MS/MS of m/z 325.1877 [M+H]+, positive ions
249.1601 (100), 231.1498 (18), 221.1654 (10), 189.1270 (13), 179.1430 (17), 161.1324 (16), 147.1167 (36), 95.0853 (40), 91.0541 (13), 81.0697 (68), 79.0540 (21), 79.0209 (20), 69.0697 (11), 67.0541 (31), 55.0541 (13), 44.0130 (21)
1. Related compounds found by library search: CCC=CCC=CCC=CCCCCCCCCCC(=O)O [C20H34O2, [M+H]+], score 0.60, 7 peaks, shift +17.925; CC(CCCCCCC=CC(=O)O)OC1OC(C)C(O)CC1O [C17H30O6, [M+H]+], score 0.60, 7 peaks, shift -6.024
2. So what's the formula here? C15H24N4O4
3. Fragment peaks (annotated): 249.1601 C14H21N2O2+, 95.0853 C7H11+, 81.0697 C6H9+
4. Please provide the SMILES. NC(=O)c1noc(C(CCCC2CCCCC2)CC(=O)NO)n1
5. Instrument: Orbitrap ID-X
6. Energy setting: NCE 15/20/60 merged
